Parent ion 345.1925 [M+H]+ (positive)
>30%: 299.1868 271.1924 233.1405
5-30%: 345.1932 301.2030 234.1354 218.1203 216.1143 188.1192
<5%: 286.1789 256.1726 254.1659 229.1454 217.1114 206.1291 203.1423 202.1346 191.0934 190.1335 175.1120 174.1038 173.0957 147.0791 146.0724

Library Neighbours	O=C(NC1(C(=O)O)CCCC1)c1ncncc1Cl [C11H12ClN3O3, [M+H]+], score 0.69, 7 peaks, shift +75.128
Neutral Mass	344.1848
Formula	C18H24N4O3
Neutral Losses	CO2 (carbon dioxide) to 301.2030, CH2O2 (formic acid (or H2O + CO)) to 299.1868
Smiles	Cc1nn(C)c2nc(C(C)C)cc(C(=O)NC3(C(=O)O)CCCC3)c12
Instrument	Bruker timsTOF Pro 2
Collision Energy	40 eV
Ccs	188.3
